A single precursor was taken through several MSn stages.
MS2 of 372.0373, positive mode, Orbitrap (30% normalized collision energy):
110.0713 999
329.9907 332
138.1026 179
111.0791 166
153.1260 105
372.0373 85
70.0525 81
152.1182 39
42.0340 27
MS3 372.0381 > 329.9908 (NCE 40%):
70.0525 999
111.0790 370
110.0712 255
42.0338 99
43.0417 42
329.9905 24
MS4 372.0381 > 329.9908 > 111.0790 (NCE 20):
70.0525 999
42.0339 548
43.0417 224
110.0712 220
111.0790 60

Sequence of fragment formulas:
C14H19BrN3O2S+ -(C3H6)-> C11H13BrN3O2S+ -(C6H4BrO2S)-> C5H9N3+
1. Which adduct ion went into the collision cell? [M+H]+
2. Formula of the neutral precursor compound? C14H18BrN3O2S
3. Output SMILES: N(c1c(C)nn(C(C)C)c1C)S(=O)(=O)c1ccc(Br)cc1
